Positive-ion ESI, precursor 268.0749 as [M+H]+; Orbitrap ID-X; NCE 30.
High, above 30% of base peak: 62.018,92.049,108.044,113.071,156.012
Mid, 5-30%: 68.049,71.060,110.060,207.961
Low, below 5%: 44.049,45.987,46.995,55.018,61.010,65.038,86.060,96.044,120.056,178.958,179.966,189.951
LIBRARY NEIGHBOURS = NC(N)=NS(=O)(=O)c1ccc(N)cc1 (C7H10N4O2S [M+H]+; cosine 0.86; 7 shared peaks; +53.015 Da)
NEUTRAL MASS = 267.0678
FORMULA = C11H13N3O3S
FRAGMENTS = 156.012 C6H6NO2S+; 113.071 C5H9N2O+; 92.049 C6H6N+; 71.060 C3H7N2+; 68.049 C4H6N+
GROUPS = aniline nitrogen, sulfonamide, benzene ring
SMILES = Cc1noc(NS(=O)(=O)c2ccc(N)cc2)c1C
NAME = sulfisoxazole
